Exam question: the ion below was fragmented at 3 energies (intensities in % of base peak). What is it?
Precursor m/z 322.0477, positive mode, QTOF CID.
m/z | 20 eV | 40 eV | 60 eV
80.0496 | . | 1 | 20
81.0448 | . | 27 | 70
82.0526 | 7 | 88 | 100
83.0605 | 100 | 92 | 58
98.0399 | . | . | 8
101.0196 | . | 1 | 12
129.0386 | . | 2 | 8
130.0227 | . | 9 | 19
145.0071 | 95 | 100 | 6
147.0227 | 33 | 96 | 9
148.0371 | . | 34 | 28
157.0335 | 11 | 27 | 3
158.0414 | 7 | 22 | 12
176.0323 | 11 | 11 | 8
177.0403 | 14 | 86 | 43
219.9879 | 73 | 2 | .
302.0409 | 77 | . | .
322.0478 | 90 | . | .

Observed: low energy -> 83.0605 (C4H7N2+) base peak; high energy -> 82.0526 (C4H6N2+) base peak.
- So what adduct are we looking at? [M+H]+
- What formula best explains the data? C11H10F3N3O3S
- Annotated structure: Cc1[nH]ncc1S(=O)(=O)Nc1cc(C(F)(F)F)ccc1O
- Record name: N-[2-hydroxy-5-(trifluoromethyl)phenyl]-5-methyl-1H-pyrazole-4-sulfonamide
